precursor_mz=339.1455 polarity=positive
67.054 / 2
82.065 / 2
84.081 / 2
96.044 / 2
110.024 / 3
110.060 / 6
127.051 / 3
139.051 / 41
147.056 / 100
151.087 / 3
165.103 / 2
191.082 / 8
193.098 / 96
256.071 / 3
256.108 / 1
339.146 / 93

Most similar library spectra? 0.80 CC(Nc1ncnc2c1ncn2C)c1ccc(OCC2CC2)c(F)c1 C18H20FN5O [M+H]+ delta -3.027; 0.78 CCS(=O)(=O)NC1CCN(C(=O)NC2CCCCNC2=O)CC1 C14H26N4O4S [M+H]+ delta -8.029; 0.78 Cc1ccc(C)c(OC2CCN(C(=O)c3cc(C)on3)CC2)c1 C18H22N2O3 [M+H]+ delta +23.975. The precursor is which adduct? [M+H]+. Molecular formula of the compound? C18H18N4O3. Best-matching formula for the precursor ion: C18H19N4O3+. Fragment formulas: 193.098 C10H13N2O2+, 191.082 C10H11N2O2+, 147.056 C8H7N2O+, 139.051 C6H7N2O2+, 110.060 C6H8NO+. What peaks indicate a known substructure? 84.081 = tetrahydropyridinium (piperidine type). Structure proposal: N1(C(=O)c2cc(C)on2)CCC(n2cnc3ccccc3c2=O)CC1. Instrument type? Bruker timsTOF Pro 2. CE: 20 eV. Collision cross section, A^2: 177.4.
